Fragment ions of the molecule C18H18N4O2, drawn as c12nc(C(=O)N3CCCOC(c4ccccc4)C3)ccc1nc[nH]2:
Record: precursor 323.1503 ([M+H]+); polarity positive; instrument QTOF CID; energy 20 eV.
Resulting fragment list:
118.041 0.04 / 146.035 0.11 / 160.113 0.13 / 175.062 0.21 / 203.093 1.00 /
232.096 0.03 / 305.141 0.02 / 323.151 0.67
CCS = 171.8
